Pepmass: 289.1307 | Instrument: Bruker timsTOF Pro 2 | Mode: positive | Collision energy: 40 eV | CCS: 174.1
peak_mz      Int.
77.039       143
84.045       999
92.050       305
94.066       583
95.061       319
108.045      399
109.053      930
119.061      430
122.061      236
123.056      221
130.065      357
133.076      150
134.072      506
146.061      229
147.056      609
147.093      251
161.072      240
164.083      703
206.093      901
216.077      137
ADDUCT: [M+H]+
FORMULA: C14H16N4O3
FRAGMENTS: 206.093 C10H12N3O2+; 164.083 C8H10N3O+; 147.056 C8H7N2O+; 130.065 C9H8N+; 119.061 C7H7N2+; 108.045 C6H6NO+; 94.066 C6H8N+; 84.045 C4H6NO+
NAME: 1-amino-N-{4-[(5-methyl-1,2,4-oxadiazol-3-yl)methoxy]phenyl}cyclopropane-1-carboxamide
SMILES: o1nc(COc2ccc(NC(=O)C3(N)CC3)cc2)nc1C
